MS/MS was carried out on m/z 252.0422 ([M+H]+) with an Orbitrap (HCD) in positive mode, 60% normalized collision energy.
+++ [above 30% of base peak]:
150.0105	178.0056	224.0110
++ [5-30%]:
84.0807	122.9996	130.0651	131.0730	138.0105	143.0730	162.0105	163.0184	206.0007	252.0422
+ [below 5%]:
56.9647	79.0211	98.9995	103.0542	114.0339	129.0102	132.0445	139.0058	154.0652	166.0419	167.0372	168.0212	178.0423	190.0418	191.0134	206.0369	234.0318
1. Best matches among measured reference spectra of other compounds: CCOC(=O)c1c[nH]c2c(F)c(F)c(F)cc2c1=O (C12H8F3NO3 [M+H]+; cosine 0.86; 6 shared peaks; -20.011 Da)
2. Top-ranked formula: C12H10ClNO3
3. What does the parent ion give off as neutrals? C2H4 (ethylene) to 224.0110
4. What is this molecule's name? 6-chloro-1-ethyl-4-oxo-1,4-dihydroquinoline-3-carboxylic acid
5. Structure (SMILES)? CCn1cc(C(=O)O)c(=O)c2cc(Cl)ccc21
